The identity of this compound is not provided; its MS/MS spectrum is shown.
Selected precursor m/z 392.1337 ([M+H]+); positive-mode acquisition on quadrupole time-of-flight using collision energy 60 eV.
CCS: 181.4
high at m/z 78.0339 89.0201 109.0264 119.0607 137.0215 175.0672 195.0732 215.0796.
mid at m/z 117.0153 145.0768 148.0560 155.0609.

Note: [M+H]+ assumed; M = 392.1337 - 1.0073 = 391.1264 Da.
Of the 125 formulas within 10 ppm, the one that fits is C18H16F3N5O2 (+2.1 ppm, RDBE 12).
Main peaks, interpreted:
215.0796 C10H10F3N2+, loss of C8H7N3O2
195.0732 C10H9F2N2+, loss of C8H8FN3O2
175.0672 C10H8FN2+, loss of C8H9F2N3O2
119.0607 C7H7N2+, loss of C11H10F3N3O2
109.0264 C4H4F3+, loss of C14H13N5O2
89.0201 C4H3F2+, loss of C14H14FN5O2
78.0339 C5H4N+, loss of C13H13F3N4O2
The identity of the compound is COc1ncccc1-c1noc(C2(C(F)(F)F)CCN(c3ccccn3)C2)n1, formula C18H16F3N5O2.
